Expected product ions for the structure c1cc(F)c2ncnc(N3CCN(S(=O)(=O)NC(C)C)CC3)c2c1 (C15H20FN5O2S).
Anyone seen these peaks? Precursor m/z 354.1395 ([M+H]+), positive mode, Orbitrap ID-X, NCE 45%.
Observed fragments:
# +++ 30-100%
190.0775 233.1198
# ++ 5-30%
85.0758 149.0507 176.0620 231.1040
# + 0-5%
98.0962 163.0665 164.0620 177.0697 354.1389
